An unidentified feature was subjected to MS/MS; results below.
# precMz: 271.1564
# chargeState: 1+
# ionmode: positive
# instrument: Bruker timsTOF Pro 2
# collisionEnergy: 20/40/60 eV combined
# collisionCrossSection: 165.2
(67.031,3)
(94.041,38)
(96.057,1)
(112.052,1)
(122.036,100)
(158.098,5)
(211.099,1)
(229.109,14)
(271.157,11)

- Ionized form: [M+H]+
- Which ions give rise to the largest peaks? 229.109 C12H13N4O+, 122.036 C5H4N3O+, 94.041 C4H4N3+
- State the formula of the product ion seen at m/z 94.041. C4H4N3+
- Neutral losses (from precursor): C3H6 (propene) to 229.109
- What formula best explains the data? C15H18N4O
- Molecular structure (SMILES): Cc1cccc(C(C)C)c1NC(=O)c1cnc(N)cn1
